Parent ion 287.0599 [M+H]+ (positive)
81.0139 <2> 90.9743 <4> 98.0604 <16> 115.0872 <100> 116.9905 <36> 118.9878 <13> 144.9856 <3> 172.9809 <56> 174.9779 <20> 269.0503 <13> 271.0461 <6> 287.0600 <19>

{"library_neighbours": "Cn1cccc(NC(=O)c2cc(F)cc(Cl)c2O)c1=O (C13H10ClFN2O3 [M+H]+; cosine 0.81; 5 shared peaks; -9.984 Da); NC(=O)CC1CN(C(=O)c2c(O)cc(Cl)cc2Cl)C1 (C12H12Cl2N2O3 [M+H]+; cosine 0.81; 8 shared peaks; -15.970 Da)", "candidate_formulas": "C12H12ClFN2O3 (+2.0 ppm), C7H16Cl2N6S (-2.8 ppm), C9H18O6S2 (-6.5 ppm), C9H16ClFN2O3S (-9.8 ppm); 47 CHNOPSFCl formulas within 10 ppm", "formula": "C12H12ClFN2O3", "fragments": "269.0503 C12H11ClFN2O2+, 172.9809 C7H3ClFO2+, 144.9856 C6H3ClFO+, 116.9905 C5H3ClF+, 115.0872 C5H11N2O+, 98.0604 C5H8NO+", "smiles": "CN1CCC(NC(=O)c2cc(F)cc(Cl)c2O)C1=O", "instrument": "Bruker timsTOF Pro 2", "collision_energy": "20/40/60 eV combined", "ccs": "156.9"}
